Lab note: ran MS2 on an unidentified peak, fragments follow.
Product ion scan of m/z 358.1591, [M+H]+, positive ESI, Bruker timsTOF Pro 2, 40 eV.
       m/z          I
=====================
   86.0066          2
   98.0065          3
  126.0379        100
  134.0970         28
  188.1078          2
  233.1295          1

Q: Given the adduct [M+H]+, what is the neutral mass? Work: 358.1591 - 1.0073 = 357.1518 Da.
67 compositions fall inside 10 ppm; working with C19H23N3O2S (+2.0 ppm; RDBE 10).
Subformula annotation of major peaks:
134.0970 C9H12N+, loss of C10H12N2O2S
126.0379 C6H8NS+, loss of C13H16N2O2
Each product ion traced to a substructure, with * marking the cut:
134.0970 *CN(*)c1cccc(C)c1C
126.0379 *C(C)(C)c1nccs1
Formula C19H23N3O2S - structure Cc1cccc(N2CC(C(=O)NC(C)(C)c3nccs3)CC2=O)c1C.
